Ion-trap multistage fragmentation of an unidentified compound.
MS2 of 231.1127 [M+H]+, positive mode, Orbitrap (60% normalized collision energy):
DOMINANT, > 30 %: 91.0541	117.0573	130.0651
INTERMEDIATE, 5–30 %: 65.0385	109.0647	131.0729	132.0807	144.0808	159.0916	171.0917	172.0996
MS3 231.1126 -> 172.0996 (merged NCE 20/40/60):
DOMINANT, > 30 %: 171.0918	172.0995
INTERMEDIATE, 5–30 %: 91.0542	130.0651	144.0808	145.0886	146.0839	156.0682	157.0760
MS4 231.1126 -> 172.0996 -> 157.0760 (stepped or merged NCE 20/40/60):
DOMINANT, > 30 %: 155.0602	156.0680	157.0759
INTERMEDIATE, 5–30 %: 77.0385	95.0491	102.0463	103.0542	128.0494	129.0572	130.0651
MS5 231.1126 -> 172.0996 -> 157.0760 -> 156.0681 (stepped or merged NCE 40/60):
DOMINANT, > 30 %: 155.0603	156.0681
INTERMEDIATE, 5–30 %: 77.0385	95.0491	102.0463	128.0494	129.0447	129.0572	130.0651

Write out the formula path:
C13H15N2O2+ -(C2H3O2)-> C11H12N2+ -(CH3)-> C10H9N2+ -(H)-> C10H8N2+
Question: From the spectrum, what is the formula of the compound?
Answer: C13H14N2O2
Question: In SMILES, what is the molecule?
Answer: CCc1c(C(=O)O)cnn1-c1cccc(C)c1
